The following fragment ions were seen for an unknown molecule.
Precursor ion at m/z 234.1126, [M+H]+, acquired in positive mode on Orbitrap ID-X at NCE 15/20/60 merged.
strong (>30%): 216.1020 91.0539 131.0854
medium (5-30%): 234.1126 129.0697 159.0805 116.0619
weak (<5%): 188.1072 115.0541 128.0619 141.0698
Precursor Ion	C13H16NO3+
Formula	C13H15NO3
Smiles	CN1CCC(Cc2ccccc2)(C(=O)O)C1=O
Name	3-benzyl-1-methyl-2-oxopyrrolidine-3-carboxylic acid
